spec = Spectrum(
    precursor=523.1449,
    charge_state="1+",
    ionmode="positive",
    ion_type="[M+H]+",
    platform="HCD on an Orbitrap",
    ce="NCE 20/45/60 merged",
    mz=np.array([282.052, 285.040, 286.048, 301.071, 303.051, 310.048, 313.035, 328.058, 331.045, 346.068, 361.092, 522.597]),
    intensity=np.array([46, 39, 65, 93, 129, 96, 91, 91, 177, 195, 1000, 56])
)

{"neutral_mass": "522.1373", "precursor_ion": "C24H27O13+", "fragments": "361.092 C18H17O8+; 346.068 C17H14O8+; 331.045 C16H11O8+", "neutral_losses": "C6H10O5 (an anhydrohexose) to 361.092", "formula": "C24H26O13", "rdbe": "12", "class": "Phenylpropanoids and polyketides > Isoflavonoids > Isoflavonoid O-glycosides", "groups": "phenol, alcohol, methoxy, glycoside, benzene ring", "smiles": "C1(CO)OC(Oc2cc3occ(-c4cc(O)c(OC)cc4OC)c(=O)c3c(O)c2OC)C(O)C(O)C1O"}
